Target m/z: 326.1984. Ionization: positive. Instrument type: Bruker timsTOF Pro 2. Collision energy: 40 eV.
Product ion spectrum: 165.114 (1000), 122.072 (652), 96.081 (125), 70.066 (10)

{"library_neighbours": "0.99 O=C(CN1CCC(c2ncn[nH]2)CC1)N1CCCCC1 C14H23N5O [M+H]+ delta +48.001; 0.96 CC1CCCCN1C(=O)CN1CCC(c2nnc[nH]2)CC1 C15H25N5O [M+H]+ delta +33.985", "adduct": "[M+H]+", "neutral_mass": "325.1903", "formula": "C18H23N5O", "fragments": "165.114 C8H13N4+; 122.072 C6H8N3+; 96.081 C6H10N+", "smiles": "CC1Cc2ccccc2N1C(=O)CN1CCC(c2nnc[nH]2)CC1"}
